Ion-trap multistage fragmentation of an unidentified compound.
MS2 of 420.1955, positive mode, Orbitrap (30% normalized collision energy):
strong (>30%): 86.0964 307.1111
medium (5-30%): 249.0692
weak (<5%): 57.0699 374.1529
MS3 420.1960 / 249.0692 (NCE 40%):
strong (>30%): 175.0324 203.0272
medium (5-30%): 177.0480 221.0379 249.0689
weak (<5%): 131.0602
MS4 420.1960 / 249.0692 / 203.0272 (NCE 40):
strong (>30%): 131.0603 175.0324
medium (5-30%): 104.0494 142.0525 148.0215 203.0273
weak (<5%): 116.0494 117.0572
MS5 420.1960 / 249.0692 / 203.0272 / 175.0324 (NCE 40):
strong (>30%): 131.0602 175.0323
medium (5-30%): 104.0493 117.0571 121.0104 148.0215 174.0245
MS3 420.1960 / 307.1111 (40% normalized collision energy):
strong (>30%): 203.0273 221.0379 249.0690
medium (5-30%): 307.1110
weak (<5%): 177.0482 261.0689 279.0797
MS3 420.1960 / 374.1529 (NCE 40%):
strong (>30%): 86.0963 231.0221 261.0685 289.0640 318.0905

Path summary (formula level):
C21H30N3O4S+, minus C9H17NO2 gives C12H13N2O2S+, minus C2H6O gives C10H7N2OS+, minus CO gives C9H7N2S+
C21H30N3O4S+, minus C6H11NO gives C15H19N2O3S+
C21H30N3O4S+, minus C2H6O gives C19H24N3O3S+
Precursor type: [M+H]+. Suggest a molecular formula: C21H29N3O4S. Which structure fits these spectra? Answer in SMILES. CCOC(=O)c1sc2nc3c(cc2c1NC(=O)CNCC(C)C)COC(C)(C)C3.
